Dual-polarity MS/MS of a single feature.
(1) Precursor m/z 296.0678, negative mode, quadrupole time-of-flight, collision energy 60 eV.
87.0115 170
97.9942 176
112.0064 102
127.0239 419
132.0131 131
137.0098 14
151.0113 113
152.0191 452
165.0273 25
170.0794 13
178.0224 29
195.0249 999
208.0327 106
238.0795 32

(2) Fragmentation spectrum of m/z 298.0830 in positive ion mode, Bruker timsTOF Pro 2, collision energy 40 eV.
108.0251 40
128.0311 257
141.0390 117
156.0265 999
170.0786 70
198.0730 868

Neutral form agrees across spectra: 297.0751 from 296.0678 as [M-H]-; 297.0757 from 298.0830 as [M+H]+.
{"formula": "C13H13F2N3OS", "fragments": "from the [M+H]+ precursor, 198.0730 C10H10F2NO+; 170.0786 C9H10F2N+; 156.0265 C7H4F2NO+; 128.0311 C6H4F2N+", "smiles": "CCCNc1c(F)cc(C(=O)Nc2nccs2)cc1F"}
